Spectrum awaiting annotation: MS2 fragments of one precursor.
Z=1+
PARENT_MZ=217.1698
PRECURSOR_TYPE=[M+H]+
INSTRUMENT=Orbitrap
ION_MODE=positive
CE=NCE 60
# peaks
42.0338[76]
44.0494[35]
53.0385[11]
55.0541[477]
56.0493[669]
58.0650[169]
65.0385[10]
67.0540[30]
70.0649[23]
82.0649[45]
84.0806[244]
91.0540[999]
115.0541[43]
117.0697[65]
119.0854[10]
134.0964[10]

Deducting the [M+H]+ adduct from the precursor gives 217.1698 - 1.0073 = 216.1625 Da.
Tolerance 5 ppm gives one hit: C14H20N2, mass error -0.6 ppm, RDBE 6.
Assign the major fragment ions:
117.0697 C9H9+, loss of C5H12N2
91.0540 C7H7+, loss of C7H14N2; benzyl/tropylium
84.0806 C5H10N+, loss of C9H11N; tetrahydropyridinium (piperidine type)
58.0650 C3H8N+, loss of C11H13N
56.0493 C3H6N+, loss of C11H15N
55.0541 C4H7+, loss of C10H14N2
42.0338 C2H4N+, loss of C12H17N
Substructures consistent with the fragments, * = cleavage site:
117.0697 *C1CC1c1ccccc1
91.0540 *C(*)c1ccccc1
84.0806 *C1CCNCC1
Verdict: GSK-LSD1, formula C14H20N2, SMILES c1ccc(C2CC2NC2CCNCC2)cc1.
